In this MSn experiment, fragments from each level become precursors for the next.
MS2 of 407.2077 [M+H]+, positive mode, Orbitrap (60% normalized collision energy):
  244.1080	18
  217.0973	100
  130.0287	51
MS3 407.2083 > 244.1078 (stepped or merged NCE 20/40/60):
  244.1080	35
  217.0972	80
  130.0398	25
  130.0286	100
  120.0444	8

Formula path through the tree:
C23H27N4O3+ -(C10H13NO)-> C13H14N3O2+
Q: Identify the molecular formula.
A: C23H26N4O3
Q: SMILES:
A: CCc1cccc(C)c1NC(=O)Cn1nc(N2CCOCC2)c2ccccc2c1=O
Q: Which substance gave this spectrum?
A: N-(2-ETHYL-6-METHYLPHENYL)-2-[4-(MORPHOLIN-4-YL)-1-OXO-1,2-DIHYDROPHTHALAZIN-2-YL]ACETAMIDE
